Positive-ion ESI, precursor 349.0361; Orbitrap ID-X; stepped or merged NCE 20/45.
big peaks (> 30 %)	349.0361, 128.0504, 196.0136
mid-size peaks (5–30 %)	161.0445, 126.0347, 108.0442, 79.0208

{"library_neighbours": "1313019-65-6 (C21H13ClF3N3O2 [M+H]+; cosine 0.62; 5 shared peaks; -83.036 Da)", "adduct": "[M+H]+", "candidate_formulas": "C14H18Cl2N2S2 (-0.1 ppm), C14H9ClF4N2O2 (-0.1 ppm), C15H7F3N4OS (-1.3 ppm), C13H14Cl2N2O5 (+2.4 ppm), C9H7ClF2N8O3 (-2.7 ppm); 70 CHNOPSFCl formulas within 5 ppm", "formula": "C14H9ClF4N2O2", "precursor_ion": "C14H10ClF4N2O2+", "smiles": "O=C(Nc1ccc(Cl)c(C(F)(F)F)c1)Nc1ccc(O)cc1F"}
